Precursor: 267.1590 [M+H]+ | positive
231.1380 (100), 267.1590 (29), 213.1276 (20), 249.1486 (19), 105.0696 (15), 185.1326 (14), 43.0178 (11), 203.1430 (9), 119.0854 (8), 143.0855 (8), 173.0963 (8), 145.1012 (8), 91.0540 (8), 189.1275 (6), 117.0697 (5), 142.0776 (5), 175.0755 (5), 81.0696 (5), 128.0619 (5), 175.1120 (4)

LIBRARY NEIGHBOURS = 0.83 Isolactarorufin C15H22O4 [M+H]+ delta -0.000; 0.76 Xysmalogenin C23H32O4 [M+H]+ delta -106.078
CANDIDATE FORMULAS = C15H22O4 (-0.3 ppm), C10H23ClN4O2 (+2.9 ppm), C9H23N4O3P (+3.6 ppm), C16H23FS (+4.8 ppm); 7 CHNOPSFCl formulas within 5 ppm
FORMULA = C15H22O4
CLASS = Lipids and lipid-like molecules > Prenol lipids > Terpene lactones
NP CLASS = Terpenoids; Sesquiterpenoids
GROUPS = lactone, alcohol
SMILES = CC1=C2CC3C(CCC3(C)O)C(C)(O)CC2OC1=O
NAME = Zedoalactone c
MAIN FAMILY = Zingiberaceae
INSTRUMENT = Orbitrap ID-X
COLLISION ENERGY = merged NCE 20/30/60
